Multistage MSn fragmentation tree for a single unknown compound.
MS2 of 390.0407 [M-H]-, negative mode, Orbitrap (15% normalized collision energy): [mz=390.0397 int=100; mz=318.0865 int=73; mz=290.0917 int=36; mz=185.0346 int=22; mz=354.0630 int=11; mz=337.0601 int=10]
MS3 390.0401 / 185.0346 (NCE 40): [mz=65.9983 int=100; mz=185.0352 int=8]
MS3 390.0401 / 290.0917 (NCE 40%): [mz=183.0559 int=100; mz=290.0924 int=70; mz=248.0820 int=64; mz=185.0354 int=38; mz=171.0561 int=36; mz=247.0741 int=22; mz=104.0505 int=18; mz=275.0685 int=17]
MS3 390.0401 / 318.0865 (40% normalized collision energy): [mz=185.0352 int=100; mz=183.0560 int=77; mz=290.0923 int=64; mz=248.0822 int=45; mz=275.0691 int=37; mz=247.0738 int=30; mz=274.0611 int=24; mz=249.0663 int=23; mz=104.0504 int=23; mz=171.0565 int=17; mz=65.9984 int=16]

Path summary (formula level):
C18H14Cl2N3O3-, minus CH2Cl2O gives C17H12N3O2-
C18H14Cl2N3O3-, minus Cl2H2 gives C18H12N3O3-
{"formula": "C18H15Cl2N3O3", "smiles": "Cc1noc(C)c1-c1cc(Cl)c(Nc2ccccc2C(=O)NO)c(Cl)c1"}
